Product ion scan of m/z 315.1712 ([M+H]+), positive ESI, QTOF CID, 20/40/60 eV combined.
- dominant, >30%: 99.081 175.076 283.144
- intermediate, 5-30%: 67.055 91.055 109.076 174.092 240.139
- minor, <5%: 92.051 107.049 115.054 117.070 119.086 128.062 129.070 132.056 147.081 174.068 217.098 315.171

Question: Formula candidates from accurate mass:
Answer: C15H23FN2O4 (-0.8 ppm), C18H22N2O3 (+2.8 ppm), C12H24F2N2O5 (-4.5 ppm), C13H22F4N2O2 (+6.9 ppm), C12H27ClN2O5 (+9.8 ppm); 35 CHNOPSFCl formulas within 10 ppm
Question: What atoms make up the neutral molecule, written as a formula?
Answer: C18H22N2O3
Question: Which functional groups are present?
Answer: phenol, methoxy, benzene ring
Question: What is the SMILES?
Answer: COC1(c2noc(-c3cc4c(cc3O)CCCC4)n2)CCCC1
Question: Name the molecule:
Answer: 3-[3-(1-methoxycyclopentyl)-1,2,4-oxadiazol-5-yl]-5,6,7,8-tetrahydronaphthalen-2-ol
